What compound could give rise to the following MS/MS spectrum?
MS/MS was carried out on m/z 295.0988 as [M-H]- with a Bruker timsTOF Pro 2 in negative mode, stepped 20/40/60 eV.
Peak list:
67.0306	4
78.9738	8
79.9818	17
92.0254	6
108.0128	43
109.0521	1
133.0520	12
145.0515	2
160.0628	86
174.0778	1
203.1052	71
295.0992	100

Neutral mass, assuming [M-H]-: 295.0988 + 1.0073 = 296.1061 Da.
10 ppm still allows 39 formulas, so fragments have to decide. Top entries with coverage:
C11H16N6O2S +1.8 ppm, 100%
C9H18FN4O4P +3.7 ppm, 94%
C10H20N2O6S +6.3 ppm, 100%
C12H17N4O3P +7.6 ppm, 100%
Fragment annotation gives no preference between C11H16N6O2S and C10H20N2O6S; C11H16N6O2S is the formula (+1.8 ppm, RDBE 7).
With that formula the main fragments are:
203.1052 C9H11N6-, loss of C2H4O2S
160.0628 C7H6N5-, loss of C4H9NO2S
133.0520 C6H5N4-, loss of C5H10N2O2S
108.0128 C2H6NO2S-, loss of C9H9N5
92.0254 C4H2N3-, loss of C7H13N3O2S
79.9818 H2NO2S-, loss of C11H13N5
78.9738 HNO2S-, loss of C11H14N5
67.0306 C3H3N2-, loss of C8H12N4O2S
What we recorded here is N-(2-{[6-(1H-pyrazol-1-yl)pyrazin-2-yl]amino}ethyl)ethane-1-sulfonamide, with formula C11H16N6O2S and SMILES CCS(=O)(=O)NCCNc1cncc(-n2cccn2)n1.
